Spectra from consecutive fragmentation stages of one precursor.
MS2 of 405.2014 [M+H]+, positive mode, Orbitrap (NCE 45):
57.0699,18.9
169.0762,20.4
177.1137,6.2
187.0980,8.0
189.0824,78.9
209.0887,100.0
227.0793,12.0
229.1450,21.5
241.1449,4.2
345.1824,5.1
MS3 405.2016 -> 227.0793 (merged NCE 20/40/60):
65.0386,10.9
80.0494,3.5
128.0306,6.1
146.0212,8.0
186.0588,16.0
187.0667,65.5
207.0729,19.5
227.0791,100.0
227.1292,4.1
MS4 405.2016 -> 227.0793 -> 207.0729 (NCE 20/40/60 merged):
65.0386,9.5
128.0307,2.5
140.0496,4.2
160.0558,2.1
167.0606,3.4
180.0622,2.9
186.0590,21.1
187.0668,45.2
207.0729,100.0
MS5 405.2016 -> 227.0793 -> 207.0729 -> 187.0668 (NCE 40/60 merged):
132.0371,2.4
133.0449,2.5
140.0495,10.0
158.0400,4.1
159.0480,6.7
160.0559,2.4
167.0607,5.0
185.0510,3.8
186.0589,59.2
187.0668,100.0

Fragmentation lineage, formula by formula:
C20H24F3N6+ -(C9H14N4)-> C11H10F3N2+ -(FH)-> C11H9F2N2+ -(FH)-> C11H8FN2+
Formula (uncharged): C20H23F3N6. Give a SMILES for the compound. CC(C)(C)c1ccc2nnc(C3CCN(c4ncccc4C(F)(F)F)CC3)n2n1. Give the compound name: 2-(4-{6-tert-butyl-[1,2,4]triazolo[4,3-b]pyridazin-3-yl}piperidin-1-yl)-3-(trifluoromethyl)pyridine.
